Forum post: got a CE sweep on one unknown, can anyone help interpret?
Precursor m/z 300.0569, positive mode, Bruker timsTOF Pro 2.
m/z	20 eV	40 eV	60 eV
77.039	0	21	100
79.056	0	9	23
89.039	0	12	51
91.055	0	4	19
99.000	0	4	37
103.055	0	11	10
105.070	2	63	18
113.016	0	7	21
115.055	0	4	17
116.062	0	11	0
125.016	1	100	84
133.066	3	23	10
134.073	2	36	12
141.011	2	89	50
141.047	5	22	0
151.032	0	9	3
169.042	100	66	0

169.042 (C9H10ClO+) dominates at low energy and 77.039 (C6H5+) at high energy.
Question: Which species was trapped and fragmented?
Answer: [M+H]+
Question: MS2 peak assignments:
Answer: 169.042 C9H10ClO+, 141.047 C8H10Cl+, 141.011 C7H6ClO+, 133.066 C9H9O+, 125.016 C7H6Cl+, 116.062 C9H8+, 115.055 C9H7+, 105.070 C8H9+
Question: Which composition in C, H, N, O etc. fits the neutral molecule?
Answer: C12H14ClN3O2S
Question: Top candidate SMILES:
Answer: CCOc1cccc(Cl)c1Cn1cnnc1S(C)=O
Question: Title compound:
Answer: 4-[(2-chloro-6-ethoxyphenyl)methyl]-3-methanesulfinyl-4H-1,2,4-triazole
